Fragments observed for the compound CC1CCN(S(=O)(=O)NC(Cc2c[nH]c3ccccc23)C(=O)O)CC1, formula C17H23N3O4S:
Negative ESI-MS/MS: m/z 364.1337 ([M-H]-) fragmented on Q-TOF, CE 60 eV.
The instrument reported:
63.964:31[O2S-] 64.973:55 79.958:42[O3S-] 116.050:11[C8H6N-] 128.050:76[C9H6N-] 130.067:100[C9H8N-] 156.069:13 157.077:78[C10H9N2-]
